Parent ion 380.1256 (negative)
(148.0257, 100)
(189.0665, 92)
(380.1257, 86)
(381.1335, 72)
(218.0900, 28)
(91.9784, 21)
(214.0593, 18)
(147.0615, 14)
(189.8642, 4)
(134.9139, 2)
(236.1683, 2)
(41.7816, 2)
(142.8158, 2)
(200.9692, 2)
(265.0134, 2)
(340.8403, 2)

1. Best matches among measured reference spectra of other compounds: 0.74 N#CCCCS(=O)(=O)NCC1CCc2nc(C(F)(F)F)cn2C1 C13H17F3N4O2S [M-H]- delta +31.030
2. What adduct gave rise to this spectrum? [M-H]-
3. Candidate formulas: C15H22F3N3O3S (-1.4 ppm), C12H23F4N3O4S (-4.4 ppm), C14H25Cl2F4N3 (-8.6 ppm); 116 CHNOPSFCl formulas within 10 ppm
4. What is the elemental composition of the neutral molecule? C15H22F3N3O3S
5. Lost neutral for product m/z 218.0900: C6H10O3S
6. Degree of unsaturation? 5
7. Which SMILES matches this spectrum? O=S(=O)(CC1CCCCO1)NCC1CCc2nc(C(F)(F)F)cn2C1
8. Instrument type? Bruker timsTOF Pro 2
9. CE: 40 eV
10. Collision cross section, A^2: 195.9
